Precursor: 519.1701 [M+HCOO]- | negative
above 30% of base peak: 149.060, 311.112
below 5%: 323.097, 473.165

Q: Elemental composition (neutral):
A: C21H30O12
Q: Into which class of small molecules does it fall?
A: Organooxygen compounds / Carbohydrates and carbohydrate conjugates
Q: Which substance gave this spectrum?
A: 3,4-Dihydroxyallylbenzene 3,4-di-O-glucoside
Q: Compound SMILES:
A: C=CCc1ccc(OC2OC(CO)C(O)C(O)C2O)c(OC2OC(CO)C(O)C(O)C2O)c1
Q: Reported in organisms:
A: Piper retrofractum, Alpinia officinarum
Q: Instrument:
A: Orbitrap ID-X
Q: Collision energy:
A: merged NCE 15/20/60
